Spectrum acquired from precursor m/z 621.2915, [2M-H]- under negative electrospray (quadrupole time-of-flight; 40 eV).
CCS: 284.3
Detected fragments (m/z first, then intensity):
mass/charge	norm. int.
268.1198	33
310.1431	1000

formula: C15H17N7O
smiles: CCc1nc(C#N)cc(N2CCC(c3cc(O)nc(N)n3)C2)n1
